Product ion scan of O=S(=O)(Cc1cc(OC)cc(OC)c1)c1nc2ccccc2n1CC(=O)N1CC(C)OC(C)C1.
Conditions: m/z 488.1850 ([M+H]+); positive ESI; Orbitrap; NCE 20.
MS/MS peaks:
112.0757 : 8 C6H10NO+
114.0914 : 2 C6H12NO+
151.0754 : 25 C9H11O2+
191.0275 : 21 C9H7N2OS+
274.1552 : 9 C15H20N3O2+
320.1067 : 6
424.2235 : 100
488.1852 : 41 C24H30N3O6S+
